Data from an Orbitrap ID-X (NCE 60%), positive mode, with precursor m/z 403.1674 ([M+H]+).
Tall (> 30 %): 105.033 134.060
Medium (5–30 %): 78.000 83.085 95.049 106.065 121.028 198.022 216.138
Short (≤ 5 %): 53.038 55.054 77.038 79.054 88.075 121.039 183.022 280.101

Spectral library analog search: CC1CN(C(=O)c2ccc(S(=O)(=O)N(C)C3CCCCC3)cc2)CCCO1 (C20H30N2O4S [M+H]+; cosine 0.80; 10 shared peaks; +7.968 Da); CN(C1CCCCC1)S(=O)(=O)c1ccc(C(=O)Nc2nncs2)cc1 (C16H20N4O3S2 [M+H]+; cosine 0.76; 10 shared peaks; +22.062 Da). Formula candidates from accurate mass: C11H28Cl2N10S (+1.3 ppm), C21H26N2O4S (-3.0 ppm), C13H27FN4O7S (+4.2 ppm); 69 CHNOPSFCl formulas within 5 ppm. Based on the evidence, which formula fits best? C21H26N2O4S. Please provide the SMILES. COc1ccccc1NC(=O)c1ccc(S(=O)(=O)N(C)C2CCCCC2)cc1. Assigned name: 4-[cyclohexyl(methyl)sulfamoyl]-N-(2-methoxyphenyl)benzamide.
